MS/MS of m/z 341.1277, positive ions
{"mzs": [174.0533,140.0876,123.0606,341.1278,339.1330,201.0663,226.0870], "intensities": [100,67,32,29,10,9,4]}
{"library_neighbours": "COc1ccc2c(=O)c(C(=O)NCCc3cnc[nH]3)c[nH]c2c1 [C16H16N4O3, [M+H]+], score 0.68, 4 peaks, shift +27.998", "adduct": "[M+H]+", "neutral_mass": "340.1199", "formula": "C17H16F4N2O", "fragments": "123.0606 C8H8F+", "smiles": "O=C(CNc1ccc(C(F)(F)F)cc1)NCCc1ccc(F)cc1", "instrument": "Bruker timsTOF Pro 2", "collision_energy": "20 eV", "ccs": "177.3"}
